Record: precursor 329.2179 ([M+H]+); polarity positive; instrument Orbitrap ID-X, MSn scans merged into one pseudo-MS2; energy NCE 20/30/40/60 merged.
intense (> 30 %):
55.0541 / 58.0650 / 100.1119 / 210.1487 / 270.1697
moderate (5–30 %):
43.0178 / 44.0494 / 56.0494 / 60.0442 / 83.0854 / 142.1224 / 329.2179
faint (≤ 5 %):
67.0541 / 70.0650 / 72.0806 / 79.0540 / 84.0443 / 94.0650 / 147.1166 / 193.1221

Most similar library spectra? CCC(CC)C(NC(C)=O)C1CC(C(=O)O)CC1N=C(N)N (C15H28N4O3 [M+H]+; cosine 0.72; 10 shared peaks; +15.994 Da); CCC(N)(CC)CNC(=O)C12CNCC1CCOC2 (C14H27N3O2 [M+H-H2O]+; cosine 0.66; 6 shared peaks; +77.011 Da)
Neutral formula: C15H28N4O4
Formula, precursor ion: C15H29N4O4+
What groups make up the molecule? carboxylic acid; amide; alcohol; guanidine
Deduced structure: CCC(CC)C(NC(C)=O)C1C(N=C(N)N)CC(C(=O)O)C1O
What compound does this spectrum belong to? Peramivir
